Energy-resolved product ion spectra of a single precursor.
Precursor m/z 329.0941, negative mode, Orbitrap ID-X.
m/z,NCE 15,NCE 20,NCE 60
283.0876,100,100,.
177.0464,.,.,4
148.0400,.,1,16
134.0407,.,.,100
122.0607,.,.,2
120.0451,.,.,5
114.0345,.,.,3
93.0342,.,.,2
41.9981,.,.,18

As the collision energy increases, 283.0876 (C16H12FN2O2-) gives way to 134.0407 (C8H5FN-) as the dominant ion.
Adduct	[M+HCOO]-
Formula	C16H13FN2O2
Smiles	O=C(NCc1cccc(O)c1)c1cc2cc(F)ccc2[nH]1
